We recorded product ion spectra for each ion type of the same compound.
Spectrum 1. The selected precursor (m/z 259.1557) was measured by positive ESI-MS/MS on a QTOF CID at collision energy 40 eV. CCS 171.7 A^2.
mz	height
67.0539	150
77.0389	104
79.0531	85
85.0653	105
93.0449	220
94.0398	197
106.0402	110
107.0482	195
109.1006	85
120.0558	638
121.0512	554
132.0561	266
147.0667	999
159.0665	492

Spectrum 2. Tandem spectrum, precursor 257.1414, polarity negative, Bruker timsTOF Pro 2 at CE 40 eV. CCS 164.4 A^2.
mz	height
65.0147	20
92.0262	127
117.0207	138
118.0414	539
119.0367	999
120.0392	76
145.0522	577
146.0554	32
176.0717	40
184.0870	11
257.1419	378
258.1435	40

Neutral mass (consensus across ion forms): 258.1484 from 259.1557 as [M+H]+; 258.1487 from 257.1414 as [M-H]-
formula: C14H18N4O
fragments: from the [M+H]+ precursor, 159.0665 C8H7N4+; 147.0667 C7H7N4+; 132.0561 C7H6N3+; 121.0512 C5H5N4+; 120.0558 C6H6N3+
smiles: N#Cc1cnc(NC2CCOC3(CCCC3)C2)cn1
